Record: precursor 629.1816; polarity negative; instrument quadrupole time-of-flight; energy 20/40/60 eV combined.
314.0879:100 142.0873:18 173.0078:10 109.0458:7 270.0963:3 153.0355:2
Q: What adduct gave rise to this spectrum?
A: [2M-H]-
Q: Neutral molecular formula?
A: C14H18FNO4S
Q: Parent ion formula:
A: C28H35F2N2O8S2-
Q: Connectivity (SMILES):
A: CC1CCCN(S(=O)(=O)Cc2cccc(F)c2)C1C(=O)O
